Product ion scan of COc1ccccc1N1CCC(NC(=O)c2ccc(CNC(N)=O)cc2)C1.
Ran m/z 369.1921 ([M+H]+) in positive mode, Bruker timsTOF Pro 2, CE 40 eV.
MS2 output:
strong (>30%): 177.0666 160.0400
medium (5-30%): 176.1078 161.0838 136.0762 132.0450
weak (<5%): 369.1924 191.1189 174.0924 134.0599 121.0521
Collision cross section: 197.1
